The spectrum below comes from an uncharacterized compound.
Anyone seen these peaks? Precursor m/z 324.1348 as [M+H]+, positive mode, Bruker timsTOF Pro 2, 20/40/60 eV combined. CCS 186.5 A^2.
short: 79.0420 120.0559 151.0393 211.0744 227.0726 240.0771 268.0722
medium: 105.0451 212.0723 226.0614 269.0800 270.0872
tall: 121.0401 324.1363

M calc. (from [M+H]+): 324.1348 - 1.0073 = 323.1275 Da
A 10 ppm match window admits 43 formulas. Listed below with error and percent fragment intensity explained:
C11H17N9OS -0.5 ppm, 90%
C18H17N3O3 +1.6 ppm, 98%
C13H18ClN7O +4.3 ppm, 98%
C11H14FN9O2 +6.4 ppm, 97%
Fragment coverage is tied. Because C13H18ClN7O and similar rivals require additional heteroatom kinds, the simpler C18H17N3O3 is chosen (+1.6 ppm; RDBE 12).
Annotated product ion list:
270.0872 C14H12N3O3+, loss of C4H6
269.0800 C14H11N3O3+, loss of C4H7
240.0771 C13H10N3O2+, loss of C5H8O
226.0614 C12H8N3O2+, loss of C6H10O
79.0420 C5H5N+, loss of C13H13N2O3
We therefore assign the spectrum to C1(COc2cc(OC)ccc2-c2nc(-c3ccncc3)no2)CC1, a compound of formula C18H17N3O3.
